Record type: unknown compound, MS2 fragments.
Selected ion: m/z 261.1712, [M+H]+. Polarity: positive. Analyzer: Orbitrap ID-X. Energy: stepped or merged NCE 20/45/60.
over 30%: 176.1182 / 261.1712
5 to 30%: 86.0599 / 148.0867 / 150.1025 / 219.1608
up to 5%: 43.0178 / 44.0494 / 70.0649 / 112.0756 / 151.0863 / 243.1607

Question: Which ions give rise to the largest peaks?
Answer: 219.1608 C12H19N4+; 176.1182 C10H14N3+; 148.0867 C8H10N3+
Question: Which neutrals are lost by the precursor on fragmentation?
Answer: C2H2O (ketene) to 219.1608
Question: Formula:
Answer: C14H20N4O
Question: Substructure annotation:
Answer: amide, piperazine, pyrimidine
Question: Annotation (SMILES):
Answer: CC(=O)N1CCN(c2ncc3c(n2)CCCC3)CC1
Question: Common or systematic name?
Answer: 1-[4-(5,6,7,8-tetrahydroquinazolin-2-yl)piperazin-1-yl]ethan-1-one
